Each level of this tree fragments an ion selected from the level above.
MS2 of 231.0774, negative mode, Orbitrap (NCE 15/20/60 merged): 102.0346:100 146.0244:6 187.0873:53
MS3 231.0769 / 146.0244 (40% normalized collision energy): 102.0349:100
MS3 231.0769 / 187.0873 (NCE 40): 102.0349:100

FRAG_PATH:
C12H11N2O3-, minus CO2 gives C11H11N2O-
Q: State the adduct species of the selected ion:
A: [M-H]-
Q: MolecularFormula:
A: C12H12N2O3
Q: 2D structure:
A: CC(C)n1nc(C(=O)O)c2ccccc2c1=O
